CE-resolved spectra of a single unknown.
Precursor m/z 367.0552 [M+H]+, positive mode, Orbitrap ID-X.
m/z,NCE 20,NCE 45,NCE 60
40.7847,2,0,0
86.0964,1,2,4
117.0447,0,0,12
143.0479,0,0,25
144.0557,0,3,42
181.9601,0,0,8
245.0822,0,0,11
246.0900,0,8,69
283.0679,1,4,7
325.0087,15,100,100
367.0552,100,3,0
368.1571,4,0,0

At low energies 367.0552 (C18H16BrN4+) dominates the spectrum; 325.0087 (C15H10BrN4+) does so at high energies.
formula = C18H15BrN4
smiles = CCCn1c(-c2ccc(Br)cc2)nc2nc3ccccc3nc21
